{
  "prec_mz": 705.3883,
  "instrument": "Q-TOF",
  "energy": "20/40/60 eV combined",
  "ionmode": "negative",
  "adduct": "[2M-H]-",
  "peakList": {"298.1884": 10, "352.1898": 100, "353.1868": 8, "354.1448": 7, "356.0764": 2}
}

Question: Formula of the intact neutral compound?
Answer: C18H23N7O
Question: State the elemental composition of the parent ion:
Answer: C36H45N14O2-
Question: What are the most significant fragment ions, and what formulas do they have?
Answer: 352.1898 C18H22N7O-
